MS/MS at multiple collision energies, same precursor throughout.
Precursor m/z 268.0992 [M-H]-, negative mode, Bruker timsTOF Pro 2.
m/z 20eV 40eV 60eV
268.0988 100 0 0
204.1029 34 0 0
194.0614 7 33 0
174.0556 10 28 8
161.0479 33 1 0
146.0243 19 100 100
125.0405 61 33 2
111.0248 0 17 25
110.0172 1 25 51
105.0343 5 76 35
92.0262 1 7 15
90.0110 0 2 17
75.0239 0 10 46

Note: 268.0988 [C13H15FNO4-] is the top peak at low CE, replaced by 146.0243 [C8H4NO2-] once the energy is high.
fragments: 204.1029 C12H14NO2-, 194.0614 C13H8NO-, 174.0556 C10H8NO2-, 161.0479 C9H7NO2-, 146.0243 C8H4NO2-, 125.0405 C7H6FO-, 111.0248 C6H4FO-, 110.0172 C6H3FO-
formula: C13H16FNO4
smiles: COc1ccc(C(=O)NC(C(=O)O)C(C)C)c(F)c1
